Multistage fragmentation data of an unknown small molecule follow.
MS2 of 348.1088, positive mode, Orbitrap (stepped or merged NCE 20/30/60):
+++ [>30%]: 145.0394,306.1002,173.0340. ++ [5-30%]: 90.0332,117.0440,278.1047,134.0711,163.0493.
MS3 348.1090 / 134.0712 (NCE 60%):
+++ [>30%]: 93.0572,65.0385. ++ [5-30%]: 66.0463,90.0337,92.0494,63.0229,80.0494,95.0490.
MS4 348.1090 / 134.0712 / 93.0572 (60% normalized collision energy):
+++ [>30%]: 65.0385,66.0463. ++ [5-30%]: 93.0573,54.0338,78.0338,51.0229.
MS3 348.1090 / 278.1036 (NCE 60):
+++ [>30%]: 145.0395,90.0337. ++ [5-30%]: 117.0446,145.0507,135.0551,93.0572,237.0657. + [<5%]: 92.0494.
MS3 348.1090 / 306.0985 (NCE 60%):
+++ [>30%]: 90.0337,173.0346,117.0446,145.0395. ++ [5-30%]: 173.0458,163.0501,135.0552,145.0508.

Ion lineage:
C18H14N5O3+, minus C11H6N2O3 gives C7H8N3+, minus CHN2 gives C6H7N+
C18H14N5O3+, minus C2H2O gives C16H12N5O2+
Precursor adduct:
[M+H]+
Which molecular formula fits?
C18H13N5O3
Proposed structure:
Cc1nc(-c2cccc(NC(=O)c3ccc(-c4ncon4)cc3)c2)no1
